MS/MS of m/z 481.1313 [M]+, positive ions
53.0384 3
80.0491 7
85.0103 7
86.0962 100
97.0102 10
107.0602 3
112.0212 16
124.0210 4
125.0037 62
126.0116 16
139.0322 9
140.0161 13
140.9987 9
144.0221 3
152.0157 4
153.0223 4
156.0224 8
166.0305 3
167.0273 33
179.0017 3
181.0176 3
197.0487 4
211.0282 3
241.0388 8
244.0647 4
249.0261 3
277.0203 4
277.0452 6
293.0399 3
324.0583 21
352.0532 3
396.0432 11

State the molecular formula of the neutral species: C19H25N6O5S2+. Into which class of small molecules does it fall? Lactams / Beta lactams. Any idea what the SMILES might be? CON=C(C(=O)NC1C(=O)N2C(C(=O)O)=C(C[N+]3(C)CCCC3)CSC12)c1csc(N)n1. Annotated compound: cefepime. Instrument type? Orbitrap ID-X, MSn scans merged into one pseudo-MS2. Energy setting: stepped or merged NCE 15/20/40/60.
